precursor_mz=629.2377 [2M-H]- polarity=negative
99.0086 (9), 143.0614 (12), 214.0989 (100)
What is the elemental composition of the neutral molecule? C16H17N3O4
Interpreted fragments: 214.0989 C12H12N3O-; 143.0614 C9H7N2-; 99.0086 C4H3O3-
Give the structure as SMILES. c1(NC(=O)CCC(=O)O)cc(C(=O)NCC)c2ccccc2n1
Assigned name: 3-{[4-(ethylcarbamoyl)quinolin-2-yl]carbamoyl}propanoic acid
Instrument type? Bruker timsTOF Pro 2
Energy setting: 60 eV
CCS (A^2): 229.1
